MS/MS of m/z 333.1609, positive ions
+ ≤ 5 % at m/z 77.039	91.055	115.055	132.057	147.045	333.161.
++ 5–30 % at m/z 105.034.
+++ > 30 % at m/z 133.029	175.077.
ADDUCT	[M+H]+
FORMULA	C21H20N2O2
FRAGMENTS	175.077 C11H11O2+, 133.029 C8H5O2+, 105.034 C7H5O+
GROUPS	amide, nitrile, benzene ring
SMILES	CC1(C)COc2c(C(=O)NC3(c4cccc(C#N)c4)CC3)cccc21
NAME	N-[1-(3-cyanophenyl)cyclopropyl]-3,3-dimethyl-2,3-dihydro-1-benzofuran-7-carboxamide
INSTRUMENT	Bruker timsTOF Pro 2
COLLISION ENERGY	20/40/60 eV combined
CCS	188.0
